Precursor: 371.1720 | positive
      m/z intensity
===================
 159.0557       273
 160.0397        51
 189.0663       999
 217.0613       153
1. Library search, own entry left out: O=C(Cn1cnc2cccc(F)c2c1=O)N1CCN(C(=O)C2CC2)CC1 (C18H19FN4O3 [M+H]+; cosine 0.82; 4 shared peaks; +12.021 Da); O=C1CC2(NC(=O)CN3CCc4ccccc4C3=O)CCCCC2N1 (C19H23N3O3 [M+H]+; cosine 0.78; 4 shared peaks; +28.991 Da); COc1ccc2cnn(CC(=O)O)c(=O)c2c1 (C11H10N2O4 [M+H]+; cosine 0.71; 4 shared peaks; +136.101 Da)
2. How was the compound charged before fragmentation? [M+H]+
3. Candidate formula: C19H22N4O4
4. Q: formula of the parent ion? C19H23N4O4+
5. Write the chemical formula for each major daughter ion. 217.0613 C11H9N2O3+, 189.0663 C10H9N2O2+, 160.0397 C9H6NO2+, 159.0557 C9H7N2O+
6. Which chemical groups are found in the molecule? amide; methoxy; benzene ring; piperazine; pyrimidine
7. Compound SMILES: COc1ccc2c(=O)n(CC(=O)N3CCN(C(=O)C4CC4)CC3)cnc2c1
8. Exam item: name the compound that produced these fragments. 3-[2-(4-cyclopropanecarbonylpiperazin-1-yl)-2-oxoethyl]-7-methoxy-3,4-dihydroquinazolin-4-one
9. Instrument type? Bruker timsTOF Pro 2
10. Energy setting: 40 eV
11. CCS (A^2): 185.9
